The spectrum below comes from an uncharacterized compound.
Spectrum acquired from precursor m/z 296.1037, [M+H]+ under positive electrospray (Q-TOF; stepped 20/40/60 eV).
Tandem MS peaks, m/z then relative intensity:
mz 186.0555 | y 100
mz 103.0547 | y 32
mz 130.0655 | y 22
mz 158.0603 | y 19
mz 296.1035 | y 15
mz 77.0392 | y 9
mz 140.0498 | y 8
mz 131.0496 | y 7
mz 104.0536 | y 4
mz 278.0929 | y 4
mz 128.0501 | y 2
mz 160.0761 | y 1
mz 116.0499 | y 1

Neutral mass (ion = [M+H]+): 296.1037 - 1.0073 = 295.0964 Da.
36 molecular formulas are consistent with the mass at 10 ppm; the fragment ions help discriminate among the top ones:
C13H14FN3O4 -1.4 ppm, 96%
C16H13N3O3 +2.5 ppm, 98%
C11H14ClN7O +5.4 ppm, 98%
C10H14N7O2P +6.0 ppm, 98%
C13H17N3O3S -8.9 ppm, 98%
Tied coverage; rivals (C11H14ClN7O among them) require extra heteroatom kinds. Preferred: C16H13N3O3, +2.5 ppm, RDBE 12.
Observed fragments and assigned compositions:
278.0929 C16H12N3O2+, loss of water (H2O)
186.0555 C11H8NO2+, loss of C5H6N2O
158.0603 C10H8NO+, loss of C6H6N2O2
140.0498 C10H6N+, loss of C6H8N2O3
130.0655 C9H8N+, loss of C7H6N2O3
77.0392 C6H5+, loss of C10H9N3O3
The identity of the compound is Cc1nc(-c2ccco2)ccc1C(=O)Nc1ncccc1O, formula C16H13N3O3.
